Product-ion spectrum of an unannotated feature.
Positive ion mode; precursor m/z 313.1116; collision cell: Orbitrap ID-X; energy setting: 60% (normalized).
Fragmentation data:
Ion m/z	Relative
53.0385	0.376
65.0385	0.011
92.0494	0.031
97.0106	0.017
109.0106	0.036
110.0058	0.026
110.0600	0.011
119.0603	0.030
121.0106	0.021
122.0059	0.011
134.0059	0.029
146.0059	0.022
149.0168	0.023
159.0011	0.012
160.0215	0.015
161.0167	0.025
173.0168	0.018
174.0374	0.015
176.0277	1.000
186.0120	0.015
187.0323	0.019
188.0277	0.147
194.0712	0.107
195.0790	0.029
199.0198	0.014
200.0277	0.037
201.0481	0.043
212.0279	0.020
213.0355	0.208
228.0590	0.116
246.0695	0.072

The [M+H]+ assignment implies a neutral mass of 313.1116 - 1.0073 = 312.1043 Da.
The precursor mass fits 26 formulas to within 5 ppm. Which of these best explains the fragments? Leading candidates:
C16H16N4OS -0.5 ppm, 100%
C10H15F3N4O4 -0.7 ppm, 80%
C15H18ClFN2O2 +0.8 ppm, 84%
C9H13FN10S +4.4 ppm, 97%
Selected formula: C16H16N4OS (error -0.5 ppm, RDBE 11).
Top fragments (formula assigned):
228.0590 C12H10N3S+, loss of C4H7NO
213.0355 C11H7N3S+, loss of C5H10NO
200.0277 C10H6N3S+, loss of C6H11NO
Which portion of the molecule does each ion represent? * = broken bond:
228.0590 *c1cc(CC)n2nc(-c3ccsc3)cc2n1
213.0355 *Cc1cc(*)nc2cc(-c3ccsc3)nn12
200.0277 *c1cc(*)n2nc(-c3ccsc3)cc2n1
Structure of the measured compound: N-CYCLOPROPYL-7-ETHYL-2-(THIOPHEN-3-YL)PYRAZOLO[1,5-A]PYRIMIDINE-5-CARBOXAMIDE, C16H16N4OS, CCc1cc(C(=O)NC2CC2)nc2cc(-c3ccsc3)nn12.
What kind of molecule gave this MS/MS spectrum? Organoheterocyclic compounds > Pyrazolopyrimidines > Pyrazolo1,5-apyrimidines
